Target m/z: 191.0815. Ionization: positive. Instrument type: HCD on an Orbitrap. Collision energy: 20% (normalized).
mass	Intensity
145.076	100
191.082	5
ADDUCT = [M+H]+
FORMULA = C10H10N2O2
FRAGMENTS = 145.076 C9H9N2+
NEUTRAL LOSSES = CH2O2 (formic acid (or H2O + CO)) to 145.076
SMILES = Cn1nc(CC(=O)O)c2ccccc21
